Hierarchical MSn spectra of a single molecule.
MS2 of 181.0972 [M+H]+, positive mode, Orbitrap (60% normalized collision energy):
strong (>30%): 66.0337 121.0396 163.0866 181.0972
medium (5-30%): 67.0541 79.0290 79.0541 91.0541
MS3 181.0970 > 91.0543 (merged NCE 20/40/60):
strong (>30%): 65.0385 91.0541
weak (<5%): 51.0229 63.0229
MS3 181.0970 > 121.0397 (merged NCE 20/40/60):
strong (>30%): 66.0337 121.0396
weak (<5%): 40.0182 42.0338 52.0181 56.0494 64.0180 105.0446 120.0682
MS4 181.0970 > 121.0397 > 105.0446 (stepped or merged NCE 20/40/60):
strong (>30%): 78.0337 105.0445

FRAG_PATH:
C9H13N2O2+ -(C3H8O)-> C6H5N2O+ -(O)-> C6H5N2+
Question: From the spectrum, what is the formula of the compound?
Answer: C9H12N2O2
Question: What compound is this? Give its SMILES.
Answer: CC1CCc2[nH]nc(C(=O)O)c2C1
